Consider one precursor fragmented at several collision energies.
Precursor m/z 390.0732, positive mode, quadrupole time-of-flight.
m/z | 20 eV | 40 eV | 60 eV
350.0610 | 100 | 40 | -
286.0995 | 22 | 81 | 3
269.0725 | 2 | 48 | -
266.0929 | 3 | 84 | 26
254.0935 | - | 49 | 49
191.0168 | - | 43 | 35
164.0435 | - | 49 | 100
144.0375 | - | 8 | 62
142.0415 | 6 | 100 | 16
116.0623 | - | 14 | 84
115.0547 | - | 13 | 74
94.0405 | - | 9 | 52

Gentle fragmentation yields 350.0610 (C15H13FN3O4S+) as the main ion, while stronger fragmentation makes 164.0435 (C5H5F3N3+) the main ion.
By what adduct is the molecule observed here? [M+H]+
Key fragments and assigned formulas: 350.0610 C15H13FN3O4S+; 164.0435 C5H5F3N3+; 115.0547 C9H7+; 94.0405 C4H4N3+
Determine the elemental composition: C15H14F3N3O4S
Report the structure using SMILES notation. Cn1cc(NS(=O)(=O)c2cc(C(=O)O)cc3c2CCC3)c(C(F)(F)F)n1
